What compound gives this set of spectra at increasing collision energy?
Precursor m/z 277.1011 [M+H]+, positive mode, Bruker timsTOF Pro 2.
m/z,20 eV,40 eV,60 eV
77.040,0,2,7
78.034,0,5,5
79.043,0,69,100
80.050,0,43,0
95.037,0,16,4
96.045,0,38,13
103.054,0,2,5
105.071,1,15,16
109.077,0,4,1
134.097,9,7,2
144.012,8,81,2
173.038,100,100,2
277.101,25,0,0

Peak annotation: 144.012 C5H6NO2S+, 105.071 C8H9+, 80.050 C5H6N+, 79.043 C5H5N+
Formula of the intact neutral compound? C14H16N2O2S
Proposed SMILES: N(C)(C(C)c1ccccc1)S(=O)(=O)c1cccnc1
